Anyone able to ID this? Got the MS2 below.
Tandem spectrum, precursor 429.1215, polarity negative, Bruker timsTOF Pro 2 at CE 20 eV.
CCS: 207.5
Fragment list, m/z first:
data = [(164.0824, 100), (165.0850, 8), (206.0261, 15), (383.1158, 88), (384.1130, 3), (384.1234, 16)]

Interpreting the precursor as [M+HCOO]- gives M = 429.1215 - 44.9982, i.e. 384.1233 Da.
133 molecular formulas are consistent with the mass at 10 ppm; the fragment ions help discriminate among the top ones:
C16H22Cl2N6O +0.2 ppm, 100%
C19H17FN4O4 -0.2 ppm, 100%
C17H19F3N4OS +0.3 ppm, 100%
C15H16N10OS +1.0 ppm, 100%
C20H21N2O4P -1.6 ppm, 100%
On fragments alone C17H19F3N4OS and C16H22Cl2N6O are a draw. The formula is C17H19F3N4OS (+0.3 ppm, RDBE 9).
Fragment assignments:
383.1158 C17H18F3N4OS-, loss of formic acid from the adduct (CH2O2)
164.0824 C8H10N3O-, loss of C10H10F3NO2S
Portions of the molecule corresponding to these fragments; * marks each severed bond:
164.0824 *N(*)CC(=O)NCc1cccnc1
Formula C17H19F3N4OS - structure O=C(CN1CCCC(c2nc(C(F)(F)F)cs2)C1)NCc1cccnc1.
